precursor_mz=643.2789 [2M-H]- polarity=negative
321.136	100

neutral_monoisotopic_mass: 322.1430. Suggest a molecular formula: C18H18N4O2. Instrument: Bruker timsTOF Pro 2. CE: 40 eV. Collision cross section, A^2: 263.9.
